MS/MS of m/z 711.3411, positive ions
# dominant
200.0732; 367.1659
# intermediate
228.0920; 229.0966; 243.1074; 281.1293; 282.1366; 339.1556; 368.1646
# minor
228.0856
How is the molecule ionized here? [2M+Na]+
Identify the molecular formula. C17H21FN6O
Inferred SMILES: CCn1c(CN2CCC(O)(Cn3ccnn3)C2)nc2c(F)cccc21
Instrument: Bruker timsTOF Pro 2
Which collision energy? 60 eV
CCS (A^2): 248.2
